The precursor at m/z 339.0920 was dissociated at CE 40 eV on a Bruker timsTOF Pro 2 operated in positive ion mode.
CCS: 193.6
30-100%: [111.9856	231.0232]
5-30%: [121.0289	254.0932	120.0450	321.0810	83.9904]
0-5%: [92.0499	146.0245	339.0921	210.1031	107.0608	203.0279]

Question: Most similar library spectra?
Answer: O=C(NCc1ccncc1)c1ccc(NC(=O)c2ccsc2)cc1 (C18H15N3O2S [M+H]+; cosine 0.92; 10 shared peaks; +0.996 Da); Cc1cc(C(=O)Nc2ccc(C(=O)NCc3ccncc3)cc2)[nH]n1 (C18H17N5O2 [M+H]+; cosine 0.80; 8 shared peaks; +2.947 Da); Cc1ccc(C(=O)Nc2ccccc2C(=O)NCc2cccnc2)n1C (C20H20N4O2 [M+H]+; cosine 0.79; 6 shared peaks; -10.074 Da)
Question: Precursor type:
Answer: [M+H]+
Question: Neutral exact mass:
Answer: 338.0837
Question: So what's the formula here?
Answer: C17H14N4O2S
Question: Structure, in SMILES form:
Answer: O=C(NCc1ccncc1)c1ccc(NC(=O)c2cscn2)cc1
